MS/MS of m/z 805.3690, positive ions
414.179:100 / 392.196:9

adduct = [2M+Na]+
formula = C23H25N3O3
rdbe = 13
instrument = Bruker timsTOF Pro 2
collision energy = 40 eV
ccs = 278.2
